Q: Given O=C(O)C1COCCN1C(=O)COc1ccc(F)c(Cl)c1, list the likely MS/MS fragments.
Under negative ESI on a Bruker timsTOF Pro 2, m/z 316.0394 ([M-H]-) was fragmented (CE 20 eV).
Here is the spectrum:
Intense [30-100%]: 144.986 [C6H3ClFO-], 184.981 [C8H3ClFO2-], 202.992. Moderate [5-30%]: 316.039 [C13H12ClFNO5-].
